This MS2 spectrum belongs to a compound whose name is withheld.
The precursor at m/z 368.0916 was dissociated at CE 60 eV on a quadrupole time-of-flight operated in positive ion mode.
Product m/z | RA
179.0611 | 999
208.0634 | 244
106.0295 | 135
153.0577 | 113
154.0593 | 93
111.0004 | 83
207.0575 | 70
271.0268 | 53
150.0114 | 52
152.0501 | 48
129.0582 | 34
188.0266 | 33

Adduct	[M+H]+
Formula	C18H14ClN5O2
Smiles	Cn1ccc(NC(=O)c2cc(-c3ccco3)n(-c3ccc(Cl)cc3)n2)n1
